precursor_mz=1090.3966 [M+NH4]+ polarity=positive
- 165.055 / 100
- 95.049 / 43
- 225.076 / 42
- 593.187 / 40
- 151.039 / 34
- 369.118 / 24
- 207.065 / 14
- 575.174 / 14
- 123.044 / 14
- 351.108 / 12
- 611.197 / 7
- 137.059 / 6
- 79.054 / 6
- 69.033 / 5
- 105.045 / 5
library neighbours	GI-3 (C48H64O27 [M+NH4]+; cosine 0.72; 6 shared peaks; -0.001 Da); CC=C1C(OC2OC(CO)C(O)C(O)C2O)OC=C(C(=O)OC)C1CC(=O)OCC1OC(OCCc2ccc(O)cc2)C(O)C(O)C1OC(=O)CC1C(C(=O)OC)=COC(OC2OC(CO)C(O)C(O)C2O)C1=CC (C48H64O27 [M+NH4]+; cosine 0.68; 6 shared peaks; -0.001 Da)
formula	C48H64O27
fragments	593.187 C28H33O14+, 165.055 C9H9O3+, 95.049 C6H7O+
class	Lipids and lipid-like molecules / Saccharolipids
np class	Terpenoids; Monoterpenoids; Secoiridoid monoterpenoids
name	Oleonuezhenide
smiles	CC=C1C(OC2OC(CO)C(O)C(O)C2O)OC=C(C(=O)OC)C1CC(=O)OCC1OC(OCCc2ccc(O)cc2)C(OC(=O)CC2C(C(=O)OC)=COC(OC3OC(CO)C(O)C(O)C3O)C2=CC)C(O)C1O
instrument	Orbitrap ID-X
collision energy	merged NCE 15/20/60
